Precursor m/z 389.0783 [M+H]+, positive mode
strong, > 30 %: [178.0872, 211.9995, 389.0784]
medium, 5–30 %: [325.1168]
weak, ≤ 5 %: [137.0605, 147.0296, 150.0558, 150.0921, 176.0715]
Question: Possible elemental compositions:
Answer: C8H17ClF4N6O3S (+0.7 ppm), C16H15F3N2O4S (+1.4 ppm), C27H13FS (-3.0 ppm), C12H17F4N4O2PS (-9.2 ppm); 211 CHNOPSFCl formulas within 10 ppm
Question: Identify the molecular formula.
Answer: C16H15F3N2O4S
Question: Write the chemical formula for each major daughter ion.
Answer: 211.9995 C6H5F3NO2S+
Question: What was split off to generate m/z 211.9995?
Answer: C10H11NO2
Question: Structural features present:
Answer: methoxy, aniline nitrogen, sulfonamide, benzene ring, pyridine, trifluoromethyl
Question: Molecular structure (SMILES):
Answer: O=S(=O)(c1ccc(C(F)(F)F)nc1)N1CC(C)Oc2ccc(OC)cc21
Question: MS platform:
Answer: Bruker timsTOF Pro 2
Question: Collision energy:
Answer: 20 eV
Question: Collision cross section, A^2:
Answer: 178.0
